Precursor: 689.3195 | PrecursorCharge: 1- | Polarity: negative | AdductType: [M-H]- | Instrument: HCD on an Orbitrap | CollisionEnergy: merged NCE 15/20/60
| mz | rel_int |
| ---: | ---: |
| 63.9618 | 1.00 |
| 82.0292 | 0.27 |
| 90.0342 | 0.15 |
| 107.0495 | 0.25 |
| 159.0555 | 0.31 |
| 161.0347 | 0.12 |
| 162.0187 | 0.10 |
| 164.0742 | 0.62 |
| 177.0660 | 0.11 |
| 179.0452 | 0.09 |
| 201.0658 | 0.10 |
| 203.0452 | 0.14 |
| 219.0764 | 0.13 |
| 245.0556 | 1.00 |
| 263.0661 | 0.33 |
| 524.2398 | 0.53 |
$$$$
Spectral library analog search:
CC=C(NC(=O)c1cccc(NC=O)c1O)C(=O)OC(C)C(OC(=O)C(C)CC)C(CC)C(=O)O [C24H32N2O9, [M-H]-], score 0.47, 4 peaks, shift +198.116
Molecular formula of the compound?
C34H50N4O9S
What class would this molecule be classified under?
Phenylpropanoids and polyketides > Macrolide lactams
What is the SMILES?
C1(=O)C=CC(C)C(C(C)C)OC(=O)C2C(S(=O)(=O)CCN(CC)CC)CCN2C(=O)c2coc(n2)CC(=O)CC(O)C=C(C)C=CCN1
Proper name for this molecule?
Dalfopristin
